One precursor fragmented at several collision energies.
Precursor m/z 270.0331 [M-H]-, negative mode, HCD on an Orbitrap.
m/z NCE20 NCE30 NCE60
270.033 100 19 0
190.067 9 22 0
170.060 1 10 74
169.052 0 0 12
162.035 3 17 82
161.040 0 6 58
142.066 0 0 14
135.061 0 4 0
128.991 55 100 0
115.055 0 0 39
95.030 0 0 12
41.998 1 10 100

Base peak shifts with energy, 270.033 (C12H10ClFNO3-) first, then 41.998 (CNO-) at the top of the ramp.
Top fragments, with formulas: 190.067 C11H9FNO-; 170.060 C11H8NO-; 169.052 C11H7NO-; 161.040 C10H6FO-; 128.991 C6H3ClF-; 95.030 C6H4F-; 41.998 CNO-. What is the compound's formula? C12H11ClFNO3. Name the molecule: (2R)-1-(2-chloro-3-fluorobenzoyl)pyrrolidine-2-carboxylic acid. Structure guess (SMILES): Fc1cccc(C(=O)N2CCCC2C(=O)O)c1Cl.
